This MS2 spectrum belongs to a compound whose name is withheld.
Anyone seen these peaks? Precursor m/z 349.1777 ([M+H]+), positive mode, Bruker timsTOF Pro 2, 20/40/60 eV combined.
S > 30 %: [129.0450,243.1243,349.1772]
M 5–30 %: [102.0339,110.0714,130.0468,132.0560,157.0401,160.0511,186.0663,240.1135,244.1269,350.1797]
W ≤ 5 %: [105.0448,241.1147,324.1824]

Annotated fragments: 243.1243 C13H15N4O+; 240.1135 C14H14N3O+; 186.0663 C10H8N3O+; 157.0401 C9H5N2O+; 132.0560 C7H6N3+; 129.0450 C8H5N2+; 110.0714 C5H8N3+; 105.0448 C6H5N2+. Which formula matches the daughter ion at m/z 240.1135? C14H14N3O+. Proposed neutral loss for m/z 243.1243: C6H6N2. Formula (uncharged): C19H20N6O. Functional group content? amide, aniline nitrogen, benzene ring, piperidine. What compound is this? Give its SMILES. C1CC(N(C)c2cccnn2)CCN1C(=O)c1cnc2ccccc2n1. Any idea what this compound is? N-methyl-N-[1-(quinoxaline-2-carbonyl)piperidin-4-yl]pyridazin-3-amine.
